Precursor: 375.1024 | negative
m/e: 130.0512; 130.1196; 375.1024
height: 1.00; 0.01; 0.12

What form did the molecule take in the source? [M-H]-
Give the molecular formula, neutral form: C18H20N2O5S
Fragment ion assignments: 130.0512 C5H8NO3-
Can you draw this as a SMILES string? CCOc1ccc(-c2nc(CC(=O)N3CCOC(C(=O)O)C3)cs2)cc1
MS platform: Bruker timsTOF Pro 2
CE: stepped 20/40/60 eV
Collision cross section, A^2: 200.2
